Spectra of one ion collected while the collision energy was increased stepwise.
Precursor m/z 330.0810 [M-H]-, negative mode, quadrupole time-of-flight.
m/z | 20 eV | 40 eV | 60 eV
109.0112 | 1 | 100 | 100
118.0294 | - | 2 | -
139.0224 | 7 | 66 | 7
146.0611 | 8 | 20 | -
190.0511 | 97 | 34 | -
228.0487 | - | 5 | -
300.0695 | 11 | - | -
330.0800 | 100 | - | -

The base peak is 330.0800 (C17H16NO4S-) when the collision energy is low and 109.0112 (C6H5S-) when it is high.
1. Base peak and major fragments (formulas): 300.0695 C16H14NO3S-; 190.0511 C10H8NO3-; 146.0611 C9H8NO-; 139.0224 C7H7OS-; 109.0112 C6H5S-
2. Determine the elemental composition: C17H17NO4S
3. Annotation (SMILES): c1cc(NC(=O)c2cc3c(s2)CCOC3)ccc1CCC(=O)O
